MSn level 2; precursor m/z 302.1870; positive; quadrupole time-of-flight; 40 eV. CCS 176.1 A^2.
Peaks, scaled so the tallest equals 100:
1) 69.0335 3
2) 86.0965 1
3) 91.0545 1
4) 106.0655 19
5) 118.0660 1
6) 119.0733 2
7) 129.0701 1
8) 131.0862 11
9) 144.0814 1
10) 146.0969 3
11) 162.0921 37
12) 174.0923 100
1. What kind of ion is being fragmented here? [M+H]+
2. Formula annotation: C17H23N3O2
3. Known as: 3-cyclopentyl-1-{[4-(2-oxopyrrolidin-1-yl)phenyl]methyl}urea
4. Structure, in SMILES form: O=C(NCc1ccc(N2CCCC2=O)cc1)NC1CCCC1
